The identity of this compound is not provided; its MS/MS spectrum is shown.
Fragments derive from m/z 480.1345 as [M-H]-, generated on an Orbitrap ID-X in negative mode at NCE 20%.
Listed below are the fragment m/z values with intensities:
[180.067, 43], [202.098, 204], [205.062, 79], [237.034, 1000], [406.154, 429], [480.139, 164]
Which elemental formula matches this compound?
C23H23N5O5S
Q: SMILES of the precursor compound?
COc1ccc(-c2nnc(SCC(=O)Nc3c(C)n(C)n(-c4ccccc4)c3=O)o2)cc1OC
